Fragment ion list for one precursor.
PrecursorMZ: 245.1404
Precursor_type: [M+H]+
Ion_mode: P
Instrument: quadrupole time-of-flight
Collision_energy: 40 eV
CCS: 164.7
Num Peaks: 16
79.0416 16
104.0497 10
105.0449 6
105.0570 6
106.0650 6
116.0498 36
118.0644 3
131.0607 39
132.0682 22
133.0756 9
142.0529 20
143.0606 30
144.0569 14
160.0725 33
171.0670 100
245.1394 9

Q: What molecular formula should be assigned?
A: C13H16N4O
Q: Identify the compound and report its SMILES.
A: CC(C)(C)C(=O)Nc1cc(-c2ccncc2)n[nH]1
Q: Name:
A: 2,2-dimethyl-N-[3-(pyridin-4-yl)-1H-pyrazol-5-yl]propanamide
